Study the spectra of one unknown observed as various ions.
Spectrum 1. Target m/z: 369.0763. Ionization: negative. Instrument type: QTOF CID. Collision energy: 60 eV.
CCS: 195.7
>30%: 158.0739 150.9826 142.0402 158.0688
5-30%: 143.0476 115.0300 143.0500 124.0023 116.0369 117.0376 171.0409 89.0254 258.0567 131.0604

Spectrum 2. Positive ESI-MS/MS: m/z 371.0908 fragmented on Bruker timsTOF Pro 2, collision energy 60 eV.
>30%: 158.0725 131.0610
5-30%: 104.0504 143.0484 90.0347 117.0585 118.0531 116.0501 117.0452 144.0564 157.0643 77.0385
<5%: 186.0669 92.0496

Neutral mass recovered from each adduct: 370.0836 from 369.0763 as [M-H]-; 370.0835 from 371.0908 as [M+H]+.
1. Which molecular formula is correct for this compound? C18H15ClN4O3
2. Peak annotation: from the [M+H]+ precursor, 144.0564 C8H6N3+, 116.0501 C8H6N+, 104.0504 C7H6N+, 90.0347 C6H4N+, 77.0385 C6H5+
3. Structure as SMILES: COC(=O)c1ccc(NC(=O)c2cncc(-c3cnn(C)c3)c2)cc1Cl
4. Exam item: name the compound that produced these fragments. methyl 2-chloro-4-[5-(1-methyl-1H-pyrazol-4-yl)pyridine-3-amido]benzoate
